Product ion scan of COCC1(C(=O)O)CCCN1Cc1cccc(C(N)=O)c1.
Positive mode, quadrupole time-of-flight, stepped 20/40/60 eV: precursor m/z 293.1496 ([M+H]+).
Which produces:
**+++ [>30%]** 106.0655 [C7H8N+],134.0604 [C8H8NO+],247.1448 [C14H19N2O2+],261.1238 [C14H17N2O3+],293.1506 [C15H21N2O4+]
**++ [5-30%]** 77.0385 [C6H5+],79.0539 [C6H7+]
CCS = 167.8
